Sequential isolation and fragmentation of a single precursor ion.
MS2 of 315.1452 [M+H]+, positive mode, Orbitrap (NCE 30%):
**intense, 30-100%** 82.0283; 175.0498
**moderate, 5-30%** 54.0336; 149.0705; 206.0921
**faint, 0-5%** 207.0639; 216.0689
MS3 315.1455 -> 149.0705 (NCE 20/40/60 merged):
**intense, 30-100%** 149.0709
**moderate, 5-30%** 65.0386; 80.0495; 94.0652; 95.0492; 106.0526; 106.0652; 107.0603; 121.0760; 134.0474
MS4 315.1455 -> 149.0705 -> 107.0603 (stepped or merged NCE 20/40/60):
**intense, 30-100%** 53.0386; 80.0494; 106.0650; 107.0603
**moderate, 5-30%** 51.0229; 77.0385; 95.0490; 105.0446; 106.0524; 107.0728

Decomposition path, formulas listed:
C16H19N4O3+ -(C8H10N2O2)-> C8H9N2O+ -(C2H2O)-> C6H7N2+
Formula: C16H18N4O3
Name: N-[(3-ethyl-1,2-oxazol-4-yl)methyl]-N,3-dimethyl-2-oxo-2,3-dihydro-1H-1,3-benzodiazole-5-carboxamide
Smiles: c1c(C(=O)N(C)Cc2conc2CC)ccc2[nH]c(=O)n(C)c12
